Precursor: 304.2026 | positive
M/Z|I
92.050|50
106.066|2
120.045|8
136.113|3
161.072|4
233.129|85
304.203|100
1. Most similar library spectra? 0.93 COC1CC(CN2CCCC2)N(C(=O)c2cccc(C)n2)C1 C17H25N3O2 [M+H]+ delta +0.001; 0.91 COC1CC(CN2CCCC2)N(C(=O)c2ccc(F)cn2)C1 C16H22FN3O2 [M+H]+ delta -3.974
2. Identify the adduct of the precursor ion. [M+H]+
3. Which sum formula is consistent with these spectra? C17H25N3O2
4. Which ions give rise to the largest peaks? 233.129 C13H17N2O2+; 161.072 C9H9N2O+; 136.113 C9H14N+; 120.045 C7H6NO+; 92.050 C6H6N+
5. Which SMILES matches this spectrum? COC1CC(CN2CCCC2)N(C(=O)c2ncccc2C)C1
6. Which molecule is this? 2-[(2S,4S)-4-methoxy-2-[(pyrrolidin-1-yl)methyl]pyrrolidine-1-carbonyl]-3-methylpyridine
7. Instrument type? Bruker timsTOF Pro 2
8. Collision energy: 20/40/60 eV combined
9. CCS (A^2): 171.5
